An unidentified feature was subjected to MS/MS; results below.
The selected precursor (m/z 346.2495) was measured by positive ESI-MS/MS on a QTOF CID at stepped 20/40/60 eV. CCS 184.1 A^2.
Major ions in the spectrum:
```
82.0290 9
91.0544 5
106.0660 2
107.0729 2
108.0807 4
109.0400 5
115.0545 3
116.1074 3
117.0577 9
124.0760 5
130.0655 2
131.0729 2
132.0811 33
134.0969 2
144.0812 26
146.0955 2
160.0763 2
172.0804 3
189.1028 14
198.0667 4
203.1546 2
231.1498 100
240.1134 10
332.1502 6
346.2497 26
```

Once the [M+H]+ adduct is accounted for, M = 346.2495 - 1.0073 = 345.2422 Da.
10 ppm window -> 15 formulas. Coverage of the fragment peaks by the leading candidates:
C20H31N3O2 +1.7 ppm, 89%
C10H29F2N9O2 +2.9 ppm, 46%
C15H32ClN7 +4.2 ppm, 42%
C13H28FN9O +6.2 ppm, 57%
With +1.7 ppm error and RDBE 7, C20H31N3O2 fits the fragments better than the alternatives.
Main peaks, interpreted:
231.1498 C14H19N2O+, loss of C6H13NO
189.1028 C11H13N2O+, loss of C9H19NO
144.0812 C10H10N+, loss of C10H22N2O2
132.0811 C9H10N+, loss of C11H22N2O2
124.0760 C7H10NO+, loss of C13H22N2O
117.0577 C8H7N+, loss of C12H25N2O2
108.0807 C7H10N+, loss of C13H22N2O2
91.0544 C7H7+, loss of C13H25N3O2; benzyl/tropylium
82.0290 C4H4NO+, loss of C16H28N2O
The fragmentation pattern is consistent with CC(C)N1CCC(Nc2ccccc2CN2CCC(CO)CC2)C1=O, formula C20H31N3O2.
